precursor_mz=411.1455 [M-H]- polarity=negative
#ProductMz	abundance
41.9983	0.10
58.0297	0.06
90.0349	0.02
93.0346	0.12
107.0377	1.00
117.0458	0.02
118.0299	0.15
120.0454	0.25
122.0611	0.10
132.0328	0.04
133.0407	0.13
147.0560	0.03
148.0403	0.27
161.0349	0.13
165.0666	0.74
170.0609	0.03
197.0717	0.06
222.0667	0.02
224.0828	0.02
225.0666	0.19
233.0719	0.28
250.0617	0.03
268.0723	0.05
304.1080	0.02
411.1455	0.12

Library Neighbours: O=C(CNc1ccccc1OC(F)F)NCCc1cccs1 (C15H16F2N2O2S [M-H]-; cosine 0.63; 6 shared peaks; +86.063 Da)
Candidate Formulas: C24H20N4O3 (-1.9 ppm), C14H21ClF4N8 (+3.4 ppm), C14H29N4O6PS (-4.3 ppm); 83 CHNOPSFCl formulas within 5 ppm
Formula: C24H20N4O3
Fragments: 225.0666 C13H9N2O2-, 165.0666 C8H9N2O2-, 161.0349 C8H5N2O2-, 148.0403 C8H6NO2-, 133.0407 C7H5N2O-, 120.0454 C7H6NO-, 118.0299 C7H4NO-, 107.0377 C6H5NO-
Diagnostic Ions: 41.9983 = cyanate
Rdbe: 17
Smiles: O=C(CN1C(=O)c2cccnc2Oc2ccccc21)NCCc1c[nH]c2ccccc12
Instrument: Orbitrap ID-X, MSn scans merged into one pseudo-MS2
Collision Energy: stepped or merged NCE 20/30/40/60
